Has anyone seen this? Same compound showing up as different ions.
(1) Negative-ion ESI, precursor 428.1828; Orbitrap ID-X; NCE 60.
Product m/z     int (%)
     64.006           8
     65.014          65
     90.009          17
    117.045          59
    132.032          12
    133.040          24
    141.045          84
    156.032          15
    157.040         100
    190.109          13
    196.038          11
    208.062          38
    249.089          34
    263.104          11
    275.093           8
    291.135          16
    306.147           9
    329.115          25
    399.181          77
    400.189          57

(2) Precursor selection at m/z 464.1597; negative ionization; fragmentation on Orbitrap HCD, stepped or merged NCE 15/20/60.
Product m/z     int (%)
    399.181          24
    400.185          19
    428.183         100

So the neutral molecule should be 429.1901 from 428.1828 as [M-H]-; 429.1903 from 464.1597 as [M+Cl]-.
Chemical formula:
C23H23N7O2
MS2 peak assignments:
from the [M-H]- precursor, 400.189 C22H22N7O-, 399.181 C22H21N7O-, 329.115 C18H13N6O-, 249.089 C13H9N6-, 208.062 C11H6N5-
Best-matching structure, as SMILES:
CN1CCN(c2nc(Nc3ccc4c(c3)OCO4)c3cnn(-c4ccccc4)c3n2)CC1
